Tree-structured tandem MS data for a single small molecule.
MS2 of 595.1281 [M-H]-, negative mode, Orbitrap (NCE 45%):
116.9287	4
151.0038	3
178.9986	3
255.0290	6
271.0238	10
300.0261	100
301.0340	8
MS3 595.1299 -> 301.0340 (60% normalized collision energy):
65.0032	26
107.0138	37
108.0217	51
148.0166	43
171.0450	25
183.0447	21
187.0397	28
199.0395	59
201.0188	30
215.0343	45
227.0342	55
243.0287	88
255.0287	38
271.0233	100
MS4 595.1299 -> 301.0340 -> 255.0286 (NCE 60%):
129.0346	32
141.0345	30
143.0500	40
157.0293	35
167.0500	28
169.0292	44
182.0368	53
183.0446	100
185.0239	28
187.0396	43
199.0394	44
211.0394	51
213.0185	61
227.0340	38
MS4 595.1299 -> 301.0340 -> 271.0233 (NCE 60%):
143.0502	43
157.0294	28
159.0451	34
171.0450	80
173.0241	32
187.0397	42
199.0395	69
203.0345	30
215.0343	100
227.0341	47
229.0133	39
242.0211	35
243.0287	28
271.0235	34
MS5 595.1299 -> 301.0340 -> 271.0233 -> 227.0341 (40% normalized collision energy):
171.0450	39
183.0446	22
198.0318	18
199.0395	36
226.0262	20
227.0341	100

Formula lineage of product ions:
C26H27O16- -(C11H18O9)-> C15H9O7- -(CH2O2)-> C14H7O5-
C26H27O16- -(C11H18O9)-> C15H9O7- -(CH2O)-> C14H7O6- -(CO2)-> C13H7O4-
{"formula": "C26H28O16", "smiles": "O=c1c(OC2OC(CO)C(O)C(O)C2OC2OCC(O)(CO)C2O)c(-c2ccc(O)c(O)c2)oc2cc(O)cc(O)c12"}
